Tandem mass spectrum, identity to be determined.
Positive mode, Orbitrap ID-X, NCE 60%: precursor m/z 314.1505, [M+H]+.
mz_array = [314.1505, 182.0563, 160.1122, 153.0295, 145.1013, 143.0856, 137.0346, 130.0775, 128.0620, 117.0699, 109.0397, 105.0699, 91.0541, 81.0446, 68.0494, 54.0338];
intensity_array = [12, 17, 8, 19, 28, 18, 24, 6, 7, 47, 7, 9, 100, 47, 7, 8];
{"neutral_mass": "313.1426", "precursor_ion": "C17H20N3O3+", "fragments": "182.0563 C7H8N3O3+, 153.0295 C6H5N2O3+, 145.1013 C11H13+, 143.0856 C11H11+, 137.0346 C6H5N2O2+, 117.0699 C9H9+, 91.0541 C7H7+, 81.0446 C4H5N2+", "diagnostic_ions": "91.0541 = benzyl/tropylium", "formula": "C17H19N3O3", "rdbe": "10", "groups": "carboxylic acid; amide; benzene ring; pyrrolidine; pyrazole", "smiles": "Cn1nc(C(=O)O)cc1C(=O)N1CCC(Cc2ccccc2)C1"}
